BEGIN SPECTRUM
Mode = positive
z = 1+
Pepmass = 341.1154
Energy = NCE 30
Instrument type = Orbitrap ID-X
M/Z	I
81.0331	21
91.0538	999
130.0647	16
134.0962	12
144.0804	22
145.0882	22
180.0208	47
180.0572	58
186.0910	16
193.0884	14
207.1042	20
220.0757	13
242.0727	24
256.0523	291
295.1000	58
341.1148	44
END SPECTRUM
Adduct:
[M+H]+
Elemental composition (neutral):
C18H17ClN4O
Proposed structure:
n1nn(-c2ccccc2Cl)cc1C(=O)N(CC)Cc1ccccc1
